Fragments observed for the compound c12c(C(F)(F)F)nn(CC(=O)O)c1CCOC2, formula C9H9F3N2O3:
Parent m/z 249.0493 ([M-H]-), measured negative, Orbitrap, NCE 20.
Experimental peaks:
68.9958 4 CF3-
155.0424 19 C7H5F2N2-
161.0329 8 C6H4F3N2-
163.0486 4 C6H6F3N2-
173.0329 19 C7H4F3N2-
175.0484 100 C7H6F3N2-
193.0590 4 C7H8F3N2O-
205.0589 36 C8H8F3N2O-
219.0381 7 C8H6F3N2O2-
249.0487 15 C9H8F3N2O3-
